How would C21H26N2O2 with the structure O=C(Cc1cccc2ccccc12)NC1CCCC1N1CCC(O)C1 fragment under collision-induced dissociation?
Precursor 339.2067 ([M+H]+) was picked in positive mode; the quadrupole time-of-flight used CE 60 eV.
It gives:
[67.0548, 2] [84.0813, 15] [115.0545, 10] [141.0702, 100]
Ion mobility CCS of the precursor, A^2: 183.5
